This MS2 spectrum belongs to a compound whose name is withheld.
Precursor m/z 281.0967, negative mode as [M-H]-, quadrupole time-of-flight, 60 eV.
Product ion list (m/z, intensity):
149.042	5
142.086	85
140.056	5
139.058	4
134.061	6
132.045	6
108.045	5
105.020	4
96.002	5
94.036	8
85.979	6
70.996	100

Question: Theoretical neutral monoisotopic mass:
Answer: 282.1038
Question: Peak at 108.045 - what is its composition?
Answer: C6H6NO-
Question: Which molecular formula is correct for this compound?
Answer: C13H18N2O3S
Question: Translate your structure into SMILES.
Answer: c1(CC(=O)N2CCC(C(=O)O)CC2C)csc(C)n1
Question: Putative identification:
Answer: rac-(2R,4R)-2-methyl-1-[2-(2-methyl-1,3-thiazol-4-yl)acetyl]piperidine-4-carboxylic acid
